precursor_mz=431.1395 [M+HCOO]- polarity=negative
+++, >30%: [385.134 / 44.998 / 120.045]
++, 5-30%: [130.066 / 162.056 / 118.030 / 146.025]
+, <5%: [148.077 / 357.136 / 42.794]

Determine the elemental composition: C19H22N4O3S
What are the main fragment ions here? 385.134 C19H21N4O3S-; 130.066 C9H8N-; 120.045 C7H6NO-
Which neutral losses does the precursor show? CH2O2 (formic acid from the adduct) to 385.134
SMILES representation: CC1Oc2ccccc2N(CC(=O)NC2CCN(c3nccs3)CC2)C1=O
MS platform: Orbitrap ID-X
Collision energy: merged NCE 15/20/60
